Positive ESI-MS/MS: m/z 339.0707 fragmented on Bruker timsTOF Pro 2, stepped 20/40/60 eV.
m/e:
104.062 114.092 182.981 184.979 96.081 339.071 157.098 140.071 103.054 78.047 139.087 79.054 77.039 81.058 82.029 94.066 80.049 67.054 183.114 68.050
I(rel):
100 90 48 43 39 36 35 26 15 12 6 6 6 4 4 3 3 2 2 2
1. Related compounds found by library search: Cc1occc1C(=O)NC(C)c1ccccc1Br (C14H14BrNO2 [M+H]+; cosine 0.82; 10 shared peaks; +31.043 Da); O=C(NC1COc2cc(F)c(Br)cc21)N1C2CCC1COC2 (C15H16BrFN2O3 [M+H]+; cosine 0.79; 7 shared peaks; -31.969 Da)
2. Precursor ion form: [M+H]+
3. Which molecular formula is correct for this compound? C15H19BrN2O2
4. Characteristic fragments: 77.039 = phenyl
5. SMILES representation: CC(NC(=O)N1CC2CCC(C1)O2)c1ccc(Br)cc1
